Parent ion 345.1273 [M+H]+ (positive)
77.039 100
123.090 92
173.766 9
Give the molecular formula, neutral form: C18H20N2O3S. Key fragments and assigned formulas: 77.039 C6H5+. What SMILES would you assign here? Cc1ccccc1CS(=O)(=O)NCCN1C(=O)Cc2ccccc21. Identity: 1-(2-methylphenyl)-N-[2-(2-oxo-2,3-dihydro-1H-indol-1-yl)ethyl]methanesulfonamide. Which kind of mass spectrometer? Bruker timsTOF Pro 2. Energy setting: 60 eV. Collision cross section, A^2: 187.6.
